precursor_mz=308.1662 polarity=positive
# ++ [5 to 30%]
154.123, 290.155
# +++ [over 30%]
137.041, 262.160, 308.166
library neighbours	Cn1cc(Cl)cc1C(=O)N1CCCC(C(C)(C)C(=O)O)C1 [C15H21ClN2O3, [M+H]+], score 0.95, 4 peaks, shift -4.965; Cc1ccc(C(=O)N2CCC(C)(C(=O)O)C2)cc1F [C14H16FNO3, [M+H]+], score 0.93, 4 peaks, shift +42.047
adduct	[M+H]+
candidate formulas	C17H22FNO3 (+1.8 ppm), C14H23F2NO4 (-1.9 ppm), C12H22F5NO2 (+6.0 ppm); 22 CHNOPSFCl formulas within 10 ppm
formula	C17H22FNO3
smiles	Cc1cc(C(=O)N2CCCC(C(C)(C)C(=O)O)C2)ccc1F
instrument	Bruker timsTOF Pro 2
collision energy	20 eV
ccs	170.0
